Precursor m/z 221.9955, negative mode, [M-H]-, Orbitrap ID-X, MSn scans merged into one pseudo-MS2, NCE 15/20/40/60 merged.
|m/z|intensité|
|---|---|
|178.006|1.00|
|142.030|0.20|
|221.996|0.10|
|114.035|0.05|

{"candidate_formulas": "C6H4F3N3OS (+0.3 ppm), C8H2FN3O4 (-0.7 ppm), C9H6NO4P (-3.0 ppm), C10H6ClNO3 (-3.8 ppm); 6 CHNOPSFCl formulas within 5 ppm", "formula": "C10H6ClNO3", "fragments": "178.006 C9H5ClNO-, 142.030 C9H4NO-, 114.035 C8H4N-", "neutral_losses": "CO2 (carbon dioxide) to 178.006", "class": "Quinolines and derivatives / Quinoline carboxylic acids", "groups": "carboxylic acid, benzene ring, pyridine, aryl chloride", "smiles": "O=C(O)c1cc(=O)c2ccc(Cl)cc2[nH]1", "name": "7-Chlorokynurenic acid"}
